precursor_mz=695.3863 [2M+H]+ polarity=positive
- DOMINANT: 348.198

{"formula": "C20H26FNO3", "instrument": "Bruker timsTOF Pro 2", "collision_energy": "20 eV", "ccs": "262.9"}
